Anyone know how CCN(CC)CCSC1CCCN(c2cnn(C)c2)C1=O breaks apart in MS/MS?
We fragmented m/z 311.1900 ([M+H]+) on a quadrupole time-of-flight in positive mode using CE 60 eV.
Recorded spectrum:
85.011	6	C4H5S+
95.061	6	C5H7N2+
108.057	42	C5H6N3+
110.072	6	C5H8N3+
121.077	5	C7H9N2+
148.088	25	C8H10N3+
150.103	100	C8H12N3+
178.098	10	C9H12N3O+
Ion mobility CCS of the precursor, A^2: 172.5
